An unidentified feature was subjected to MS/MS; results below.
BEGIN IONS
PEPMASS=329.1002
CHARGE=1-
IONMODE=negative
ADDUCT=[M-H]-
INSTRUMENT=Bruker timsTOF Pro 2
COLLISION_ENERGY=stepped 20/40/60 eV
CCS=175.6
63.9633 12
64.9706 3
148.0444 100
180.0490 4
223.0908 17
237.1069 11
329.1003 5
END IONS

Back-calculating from [M-H]-, 329.1002 + 1.0073 yields a neutral mass of 330.1075 Da.
Entry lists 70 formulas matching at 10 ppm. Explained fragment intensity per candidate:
C14H22N2O3S2 +0.9 ppm, 100%
C9H17F3N6O2S -3.3 ppm, 100%
C8H23N6O2PS2 +4.0 ppm, 100%
Equal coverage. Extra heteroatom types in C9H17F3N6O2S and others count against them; C14H22N2O3S2 stands (+0.9 ppm, RDBE 5).
Observed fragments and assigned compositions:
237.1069 C12H17N2OS-, loss of C2H4O2S
223.0908 C11H15N2OS-, loss of C3H6O2S
180.0490 C9H10NOS-, loss of C5H11NO2S
148.0444 C5H10NO2S-, loss of C9H11NOS
63.9633 O2S-, loss of C14H21N2OS
The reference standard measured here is 2-methyl-N-[2-methyl-2-(thiophen-2-yl)propyl]-1,1-dioxo-1lambda6-thiomorpholine-4-carboxamide, C14H22N2O3S2, c1ccsc1C(C)(C)CNC(=O)N1CCS(=O)(=O)C(C)C1.
